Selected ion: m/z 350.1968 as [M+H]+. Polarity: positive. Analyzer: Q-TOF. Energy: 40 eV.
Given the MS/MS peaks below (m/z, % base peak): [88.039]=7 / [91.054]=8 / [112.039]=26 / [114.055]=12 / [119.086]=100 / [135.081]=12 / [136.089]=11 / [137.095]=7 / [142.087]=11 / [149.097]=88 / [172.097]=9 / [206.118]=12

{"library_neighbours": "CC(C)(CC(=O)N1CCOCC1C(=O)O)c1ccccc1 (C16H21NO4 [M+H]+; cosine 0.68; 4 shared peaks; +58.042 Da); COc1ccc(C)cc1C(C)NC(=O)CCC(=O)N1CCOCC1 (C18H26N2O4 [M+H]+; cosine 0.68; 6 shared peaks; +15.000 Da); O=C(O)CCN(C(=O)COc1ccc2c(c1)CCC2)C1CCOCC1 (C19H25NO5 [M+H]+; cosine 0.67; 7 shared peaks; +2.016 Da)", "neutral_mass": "349.1889", "candidate_formulas": "C19H27NO5 (+1.7 ppm), C14H28ClF4N3 (-3.6 ppm), C17H32FNOS2 (-4.0 ppm), C14H27F4NO4 (+5.4 ppm), C14H25F2N5O3 (-8.7 ppm); 29 CHNOPSFCl formulas within 10 ppm", "formula": "C19H27NO5", "fragments": "206.118 C12H16NO2+, 149.097 C10H13O+, 119.086 C9H11+, 114.055 C5H8NO2+, 112.039 C5H6NO2+", "groups": "carboxylic acid, amide, benzene ring", "smiles": "Cc1cc(C)c(OCC(=O)N(CCC(=O)O)C2CCOCC2)c(C)c1"}
